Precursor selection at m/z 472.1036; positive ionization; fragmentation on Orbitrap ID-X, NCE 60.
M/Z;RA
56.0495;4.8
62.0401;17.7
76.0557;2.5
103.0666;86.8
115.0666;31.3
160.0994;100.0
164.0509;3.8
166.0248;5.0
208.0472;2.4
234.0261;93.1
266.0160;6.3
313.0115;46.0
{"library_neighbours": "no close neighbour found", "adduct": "[M+H]+", "formula": "C17H19F2N7O3S2", "fragments": "313.0115 C12H10FN2O3S2+, 160.0994 C5H11FN5+, 56.0495 C3H6N+", "rdbe": "11", "smiles": "Cc1nc(NC(=O)NCCc2nnn(CCF)n2)sc1-c1ccc(S(C)(=O)=O)c(F)c1", "name": "NVP-QAV-572"}
